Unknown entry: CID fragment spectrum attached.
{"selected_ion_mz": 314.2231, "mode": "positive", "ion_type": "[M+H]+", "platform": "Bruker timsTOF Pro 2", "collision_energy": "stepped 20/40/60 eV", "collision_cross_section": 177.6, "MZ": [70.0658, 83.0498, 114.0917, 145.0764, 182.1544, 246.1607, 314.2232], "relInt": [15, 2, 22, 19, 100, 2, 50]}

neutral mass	313.2154
precursor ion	C19H28N3O+
fragments	182.1544 C11H20NO+, 145.0764 C9H9N2+, 114.0917 C6H12NO+, 70.0658 C4H8N+
formula	C19H27N3O
rdbe	8
groups	tertiary amine, benzene ring, imidazole
smiles	Cn1c(CN(CC2CCCO2)C2CCCC2)nc2ccccc21
